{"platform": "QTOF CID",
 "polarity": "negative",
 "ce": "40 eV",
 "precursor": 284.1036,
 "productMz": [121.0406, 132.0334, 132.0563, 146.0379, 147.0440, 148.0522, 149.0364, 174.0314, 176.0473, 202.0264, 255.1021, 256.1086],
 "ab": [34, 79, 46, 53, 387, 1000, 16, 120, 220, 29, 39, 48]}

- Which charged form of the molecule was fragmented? [M-H]-
- Deduce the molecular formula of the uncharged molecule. C15H15N3O3
- Substructures: amide; benzene ring; imidazole
- Connectivity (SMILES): O=C(Nc1nc2cc3c(cc2[nH]1)OCO3)C1C2CCCC21
